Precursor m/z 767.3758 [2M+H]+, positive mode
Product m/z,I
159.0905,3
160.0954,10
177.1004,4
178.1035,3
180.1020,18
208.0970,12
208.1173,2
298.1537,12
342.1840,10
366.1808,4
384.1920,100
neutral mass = 383.1845
formula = C21H25N3O4
fragments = 384.1920 C21H26N3O4+; 366.1808 C21H24N3O3+; 298.1537 C17H20N3O2+; 208.0970 C11H14NO3+; 180.1020 C10H14NO2+; 177.1004 C10H13N2O+; 159.0905 C10H11N2+
smiles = CC1CC(=O)Nc2ccccc2N1C(=O)CN1C(=O)CC2(CCCCC2)C1=O
name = 2-[2-(2-methyl-4-oxo-2,3,4,5-tetrahydro-1H-1,5-benzodiazepin-1-yl)-2-oxoethyl]-2-azaspiro[4.5]decane-1,3-dione
instrument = Bruker timsTOF Pro 2
collision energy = stepped 20/40/60 eV
ccs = 274.2
